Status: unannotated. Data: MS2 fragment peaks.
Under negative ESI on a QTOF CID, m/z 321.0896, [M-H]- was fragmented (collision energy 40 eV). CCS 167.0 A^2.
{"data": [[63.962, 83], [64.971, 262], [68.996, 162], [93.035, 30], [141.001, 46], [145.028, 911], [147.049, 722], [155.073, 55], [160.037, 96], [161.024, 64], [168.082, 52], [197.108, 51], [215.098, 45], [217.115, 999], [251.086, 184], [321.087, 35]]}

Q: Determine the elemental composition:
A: C13H17F3N2O2S
Q: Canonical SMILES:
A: O=S(=O)(NCCC1CCNC1)c1ccccc1C(F)(F)F
